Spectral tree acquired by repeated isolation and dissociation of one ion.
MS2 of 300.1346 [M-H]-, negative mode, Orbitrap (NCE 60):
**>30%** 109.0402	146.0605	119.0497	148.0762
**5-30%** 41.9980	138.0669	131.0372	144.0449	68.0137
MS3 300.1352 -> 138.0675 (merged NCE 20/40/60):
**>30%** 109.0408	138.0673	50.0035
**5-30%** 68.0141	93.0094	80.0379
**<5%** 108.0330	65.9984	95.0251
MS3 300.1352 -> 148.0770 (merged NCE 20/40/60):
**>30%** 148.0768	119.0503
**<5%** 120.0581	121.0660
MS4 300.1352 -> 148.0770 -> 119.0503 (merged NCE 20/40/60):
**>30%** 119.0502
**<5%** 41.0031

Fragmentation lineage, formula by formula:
C16H18N3O3- -(C10H10O2)-> C6H8N3O-
C16H18N3O3- -(C7H8N2O2)-> C9H10NO- -(CH3N)-> C8H7O-
1. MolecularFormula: C16H19N3O3
2. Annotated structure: CCc1onc(C)c1NC(=O)N1CCc2ccc(O)cc2C1
